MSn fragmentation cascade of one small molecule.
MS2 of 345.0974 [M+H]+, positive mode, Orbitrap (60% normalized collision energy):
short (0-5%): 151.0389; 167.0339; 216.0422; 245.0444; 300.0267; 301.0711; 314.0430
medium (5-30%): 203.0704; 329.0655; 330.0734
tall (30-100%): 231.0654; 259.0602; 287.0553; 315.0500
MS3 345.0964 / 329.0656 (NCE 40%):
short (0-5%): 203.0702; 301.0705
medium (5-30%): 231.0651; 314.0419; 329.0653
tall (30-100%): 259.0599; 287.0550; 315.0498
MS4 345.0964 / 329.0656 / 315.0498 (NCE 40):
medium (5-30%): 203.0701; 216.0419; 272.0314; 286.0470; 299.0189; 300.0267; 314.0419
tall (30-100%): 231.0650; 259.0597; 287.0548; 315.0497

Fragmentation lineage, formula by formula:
C18H17O7+, minus CH4 gives C17H13O7+, minus CH2 gives C16H11O7+
{"formula": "C18H16O7", "class": "Flavonoids", "smiles": "c1cc(-c2oc3cc(OC)cc(O)c3c(=O)c2OC)cc(O)c1OC", "name": "Ayanin", "reported_from": "Melicope semecarpifolia, Kaempferia parviflora and others"}
